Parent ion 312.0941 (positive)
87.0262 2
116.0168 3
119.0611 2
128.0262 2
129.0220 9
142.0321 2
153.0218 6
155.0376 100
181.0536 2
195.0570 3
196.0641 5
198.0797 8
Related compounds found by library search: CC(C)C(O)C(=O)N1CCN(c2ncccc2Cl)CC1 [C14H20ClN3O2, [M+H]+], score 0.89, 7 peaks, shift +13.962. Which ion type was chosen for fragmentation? [M+H]+. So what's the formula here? C14H18ClN3OS. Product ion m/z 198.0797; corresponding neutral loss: C5H6OS. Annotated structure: C=CCSCC(=O)N1CCN(c2ncccc2Cl)CC1. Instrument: Bruker timsTOF Pro 2. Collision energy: 40 eV. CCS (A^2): 163.6.
